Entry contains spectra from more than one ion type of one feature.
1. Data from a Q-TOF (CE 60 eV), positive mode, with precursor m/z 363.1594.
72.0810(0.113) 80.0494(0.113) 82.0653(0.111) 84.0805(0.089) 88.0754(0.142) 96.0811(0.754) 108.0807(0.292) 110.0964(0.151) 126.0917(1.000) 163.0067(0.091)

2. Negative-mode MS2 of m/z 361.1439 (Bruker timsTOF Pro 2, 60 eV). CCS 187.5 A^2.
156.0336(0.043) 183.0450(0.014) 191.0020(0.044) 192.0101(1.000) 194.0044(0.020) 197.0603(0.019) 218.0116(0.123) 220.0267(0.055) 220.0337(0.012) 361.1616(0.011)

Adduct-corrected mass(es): 362.1521 from 363.1594 as [M+H]+; 362.1512 from 361.1439 as [M-H]-.
Formula: C18H23ClN4O2
Fragments: from the [M-H]- precursor, 220.0267 C10H7ClN3O-; 218.0116 C10H5ClN3O-; 191.0020 C9H4ClN2O-
Smiles: c1(Cl)ccc2nc(CN3CCOC4CCN(CC)CC43)[nH]c(=O)c2c1
